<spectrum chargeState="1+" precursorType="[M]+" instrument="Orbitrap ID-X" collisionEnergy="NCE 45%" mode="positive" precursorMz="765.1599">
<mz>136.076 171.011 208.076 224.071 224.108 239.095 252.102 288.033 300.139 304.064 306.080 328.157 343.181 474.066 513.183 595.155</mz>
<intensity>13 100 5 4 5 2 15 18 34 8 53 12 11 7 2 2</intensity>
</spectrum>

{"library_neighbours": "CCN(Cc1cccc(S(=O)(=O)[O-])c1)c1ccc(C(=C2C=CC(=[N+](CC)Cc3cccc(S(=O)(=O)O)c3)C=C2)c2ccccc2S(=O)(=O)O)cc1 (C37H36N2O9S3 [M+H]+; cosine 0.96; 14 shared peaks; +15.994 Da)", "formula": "C37H37N2O10S3+", "smiles": "CCN(Cc1cccc(S(=O)(=O)O)c1)c1ccc(C(=C2C=CC(=[N+](CC)Cc3cccc(S(=O)(=O)O)c3)C=C2)c2ccc(O)cc2S(=O)(=O)O)cc1"}
